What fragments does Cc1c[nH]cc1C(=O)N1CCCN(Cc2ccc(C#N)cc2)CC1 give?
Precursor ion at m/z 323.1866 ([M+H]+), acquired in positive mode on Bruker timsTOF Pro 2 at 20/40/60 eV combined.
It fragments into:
80.0503:8 99.0922:3 108.0449:100 116.0500:17 173.1081:5 188.1190:4 216.1504:78 323.1873:7
Ion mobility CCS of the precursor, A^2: 180.5
